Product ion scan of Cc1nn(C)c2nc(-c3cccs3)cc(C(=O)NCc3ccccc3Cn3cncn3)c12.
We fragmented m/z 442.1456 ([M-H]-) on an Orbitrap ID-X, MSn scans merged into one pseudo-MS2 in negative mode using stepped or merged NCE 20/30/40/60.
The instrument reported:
442.145 32
271.066 9
228.060 42
213.036 9
194.072 2
68.025 100
56.980 35
41.998 13
